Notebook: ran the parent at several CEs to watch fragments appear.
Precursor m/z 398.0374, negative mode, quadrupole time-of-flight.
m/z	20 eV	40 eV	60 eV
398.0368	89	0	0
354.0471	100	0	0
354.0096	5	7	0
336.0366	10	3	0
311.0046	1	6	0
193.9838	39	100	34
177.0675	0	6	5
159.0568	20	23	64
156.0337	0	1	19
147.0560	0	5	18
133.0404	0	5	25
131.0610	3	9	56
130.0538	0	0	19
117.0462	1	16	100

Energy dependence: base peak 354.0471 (C18H13ClN3OS-) at low CE -> 117.0462 (C7H5N2-) at high CE.
{"adduct": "[M-H]-", "fragments": "354.0471 C18H13ClN3OS-; 336.0366 C18H11ClN3S-; 193.9838 C9H5ClNS-; 159.0568 C9H7N2O-; 147.0560 C8H7N2O-; 133.0404 C7H5N2O-; 131.0610 C8H7N2-; 130.0538 C8H6N2-", "formula": "C19H14ClN3O3S", "smiles": "O=C(Nc1ccccc1N1CCOC1=O)c1csc(-c2cccc(Cl)c2)n1"}
